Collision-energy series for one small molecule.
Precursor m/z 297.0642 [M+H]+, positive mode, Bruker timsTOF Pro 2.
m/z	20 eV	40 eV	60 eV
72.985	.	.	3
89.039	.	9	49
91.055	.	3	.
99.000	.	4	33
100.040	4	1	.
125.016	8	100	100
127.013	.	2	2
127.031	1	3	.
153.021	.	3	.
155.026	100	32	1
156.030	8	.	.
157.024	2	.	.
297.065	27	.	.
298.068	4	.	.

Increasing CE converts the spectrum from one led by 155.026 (C8H8ClO+) to one led by 125.016 (C7H6Cl+).
Main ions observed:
155.026 C8H8ClO+; 125.016 C7H6Cl+; 99.000 C5H4Cl+; 89.039 C7H5+
Suggest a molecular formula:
C13H13ClN2O4
Deduced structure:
COc1cc(Cl)ccc1CNC(=O)c1cc(=O)n(C)o1
Assigned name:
N-[(4-chloro-2-methoxyphenyl)methyl]-2-methyl-3-oxo-2,3-dihydro-1,2-oxazole-5-carboxamide
